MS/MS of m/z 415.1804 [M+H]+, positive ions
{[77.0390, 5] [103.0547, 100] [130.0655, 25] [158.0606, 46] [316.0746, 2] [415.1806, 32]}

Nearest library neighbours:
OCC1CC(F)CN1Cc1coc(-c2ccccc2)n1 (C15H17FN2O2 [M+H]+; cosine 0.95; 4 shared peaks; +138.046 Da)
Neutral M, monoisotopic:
414.1726
Neutral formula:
C21H26N4O3S
Fragmentation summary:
158.0606 C10H8NO+, 130.0655 C9H8N+, 77.0390 C6H5+
SMILES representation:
Cc1nn(Cc2coc(-c3ccccc3)n2)c(C)c1S(=O)(=O)N1CCC(C)CC1
Instrument:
Bruker timsTOF Pro 2
Energy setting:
20/40/60 eV combined
CCS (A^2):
203.2
